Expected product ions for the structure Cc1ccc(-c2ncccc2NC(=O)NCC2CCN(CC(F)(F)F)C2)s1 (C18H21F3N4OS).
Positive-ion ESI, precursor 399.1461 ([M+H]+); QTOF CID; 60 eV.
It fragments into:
155.061:126 156.069:90 164.069:51[C7H9F3N+] 166.085:99[C7H11F3N+] 172.023:86 173.030:96 184.064:200[C11H8N2O+] 191.065:181 198.025:81 199.033:999 202.020:136 217.044:776[C11H9N2OS+]
